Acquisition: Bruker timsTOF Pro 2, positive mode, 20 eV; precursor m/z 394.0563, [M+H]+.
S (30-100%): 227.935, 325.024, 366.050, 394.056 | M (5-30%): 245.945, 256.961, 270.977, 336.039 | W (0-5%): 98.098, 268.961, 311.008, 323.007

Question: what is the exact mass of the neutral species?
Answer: 393.0485
Question: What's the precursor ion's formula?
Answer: C16H17ClN5OS2+
Question: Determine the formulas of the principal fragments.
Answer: 325.024 C14H14ClN2OS2+, 311.008 C13H12ClN2OS2+, 270.977 C10H8ClN2OS2+, 268.961 C10H6ClN2OS2+, 256.961 C9H6ClN2OS2+, 227.935 C8H3ClNOS2+
Question: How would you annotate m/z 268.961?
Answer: C10H6ClN2OS2+
Question: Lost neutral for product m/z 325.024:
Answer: C2H3N3
Question: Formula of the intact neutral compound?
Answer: C16H16ClN5OS2
Question: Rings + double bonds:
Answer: 11
Question: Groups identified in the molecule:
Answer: amide; piperidine; thiophene; thiazole; aryl chloride
Question: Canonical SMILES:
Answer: O=C(c1csc(-c2ccc(Cl)s2)n1)N1CCCC(Cn2ccnn2)C1
